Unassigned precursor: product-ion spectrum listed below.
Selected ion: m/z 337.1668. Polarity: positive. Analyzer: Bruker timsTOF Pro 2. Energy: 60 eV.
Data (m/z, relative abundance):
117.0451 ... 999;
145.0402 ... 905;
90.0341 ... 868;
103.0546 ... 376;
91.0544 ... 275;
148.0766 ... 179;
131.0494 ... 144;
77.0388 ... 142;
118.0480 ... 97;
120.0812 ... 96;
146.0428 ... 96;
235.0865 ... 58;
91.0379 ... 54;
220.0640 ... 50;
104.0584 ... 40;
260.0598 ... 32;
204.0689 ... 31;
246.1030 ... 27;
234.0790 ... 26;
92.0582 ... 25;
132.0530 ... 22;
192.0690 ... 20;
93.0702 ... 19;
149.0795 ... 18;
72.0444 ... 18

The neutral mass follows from [M+H]+ as 337.1668 - 1.0073 = 336.1595 Da.
Of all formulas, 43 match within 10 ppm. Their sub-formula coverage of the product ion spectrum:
C16H21FN4O3 -0.7 ppm, 90%
C19H20N4O2 +2.7 ppm, 92%
C12H17FN10O +7.3 ppm, 92%
C16H24N4O2S -7.4 ppm, 90%
Parsimony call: C19H20N4O2 (+2.7 ppm, RDBE 12) beats C12H17FN10O, which covers the fragments equally but needs more heteroatom kinds.
Main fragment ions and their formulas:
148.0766 C9H10NO+, loss of C10H11N3O
145.0402 C8H5N2O+, loss of C11H16N2O
131.0494 C9H7O+, loss of C10H14N4O
120.0812 C8H10N+, loss of C11H11N3O2
117.0451 C7H5N2+, loss of C12H16N2O2
103.0546 C8H7+, loss of C11H14N4O2
91.0544 C7H7+, loss of C12H14N4O2; benzyl/tropylium
77.0388 C6H5+, loss of C13H16N4O2; phenyl
So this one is N-{2-[3-(dimethylcarbamoyl)phenyl]ethyl}-1H-indazole-7-carboxamide, C19H20N4O2, with SMILES n1cc2cccc(C(=O)NCCc3cccc(C(=O)N(C)C)c3)c2[nH]1.
